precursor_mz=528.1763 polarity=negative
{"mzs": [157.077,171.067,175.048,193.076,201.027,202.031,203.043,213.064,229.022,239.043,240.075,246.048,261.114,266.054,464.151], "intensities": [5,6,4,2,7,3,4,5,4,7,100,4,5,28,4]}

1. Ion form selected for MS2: [M-H]-
2. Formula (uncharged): C28H22F3N7O
3. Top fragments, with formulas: 261.114 C16H13N4-, 240.075 C11H9F3N3-, 229.022 C12H3F2N2O-, 213.064 C10H8F3N2-, 203.043 C11H5F2N2-, 201.027 C11H3F2N2-, 171.067 C9H7N4-, 157.077 C10H9N2-
4. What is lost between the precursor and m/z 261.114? C12H8F3N3O
5. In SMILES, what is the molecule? Cc1cn(-c2cc(NC(=O)c3ccc(C)c(Nc4nccc(-c5cccnc5)n4)c3)cc(C(F)(F)F)c2)cn1
6. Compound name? Nilotinib
7. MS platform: Orbitrap ID-X
8. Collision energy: 60% (normalized)
